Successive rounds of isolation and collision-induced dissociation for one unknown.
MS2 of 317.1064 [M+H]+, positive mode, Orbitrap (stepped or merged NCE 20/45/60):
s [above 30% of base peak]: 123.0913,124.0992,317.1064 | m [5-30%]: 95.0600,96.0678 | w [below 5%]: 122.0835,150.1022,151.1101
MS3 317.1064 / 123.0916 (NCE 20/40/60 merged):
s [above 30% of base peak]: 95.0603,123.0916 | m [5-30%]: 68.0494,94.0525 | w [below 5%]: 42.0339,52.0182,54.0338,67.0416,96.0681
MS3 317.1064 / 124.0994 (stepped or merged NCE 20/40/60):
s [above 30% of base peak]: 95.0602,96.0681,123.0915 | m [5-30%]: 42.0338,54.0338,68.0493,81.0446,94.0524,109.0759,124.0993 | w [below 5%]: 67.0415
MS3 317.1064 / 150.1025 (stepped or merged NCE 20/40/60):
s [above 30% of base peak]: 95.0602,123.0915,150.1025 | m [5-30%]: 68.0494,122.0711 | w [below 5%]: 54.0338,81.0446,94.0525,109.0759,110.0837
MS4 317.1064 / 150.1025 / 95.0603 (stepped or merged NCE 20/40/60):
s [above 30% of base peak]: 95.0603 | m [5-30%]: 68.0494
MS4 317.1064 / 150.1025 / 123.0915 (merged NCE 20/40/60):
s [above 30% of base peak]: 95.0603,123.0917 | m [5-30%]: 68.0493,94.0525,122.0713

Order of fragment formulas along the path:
C15H17N4O2S+, minus C8H6N2O2S gives C7H11N2+
C15H17N4O2S+, minus C8H5N2O2S gives C7H12N2+
C15H17N4O2S+, minus C7H5NO2S gives C8H12N3+, minus C3H5N gives C5H7N2+
C15H17N4O2S+, minus C7H5NO2S gives C8H12N3+, minus CHN gives C7H11N2+
Q: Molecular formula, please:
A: C15H16N4O2S
Q: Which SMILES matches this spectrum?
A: CCn1cnc2c1CN(S(=O)(=O)c1ccc(C#N)cc1)CC2
Q: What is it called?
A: 4-({3-ETHYL-3H,4H,5H,6H,7H-IMIDAZO[4,5-C]PYRIDIN-5-YL}SULFONYL)BENZONITRILE
